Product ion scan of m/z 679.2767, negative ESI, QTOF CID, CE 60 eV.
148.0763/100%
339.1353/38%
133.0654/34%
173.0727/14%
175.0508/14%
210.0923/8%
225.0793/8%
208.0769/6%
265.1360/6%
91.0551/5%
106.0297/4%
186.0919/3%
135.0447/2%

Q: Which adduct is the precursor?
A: [2M-H]-
Q: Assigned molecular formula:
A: C19H20N2O4
Q: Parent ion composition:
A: C38H39N4O8-
Q: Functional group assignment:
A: carboxylic acid, amide, benzene ring, pyridine
Q: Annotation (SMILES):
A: Cc1cc(C(=O)O)cc(C(=O)N(C)C2CCOC2c2cccnc2)c1
